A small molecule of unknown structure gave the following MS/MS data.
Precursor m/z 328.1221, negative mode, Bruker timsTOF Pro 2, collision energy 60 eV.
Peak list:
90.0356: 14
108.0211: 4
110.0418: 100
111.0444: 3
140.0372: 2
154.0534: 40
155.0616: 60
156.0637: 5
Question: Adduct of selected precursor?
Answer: [M-H]-
Question: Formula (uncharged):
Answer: C16H16FN5O2
Question: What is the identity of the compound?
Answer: 1-(2-fluorophenyl)-N-[1-(2-hydroxyethyl)-1H-pyrazol-4-yl]-5-methyl-1H-pyrazole-4-carboxamide
Question: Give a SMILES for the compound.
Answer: Cc1c(C(=O)Nc2cnn(CCO)c2)cnn1-c1ccccc1F
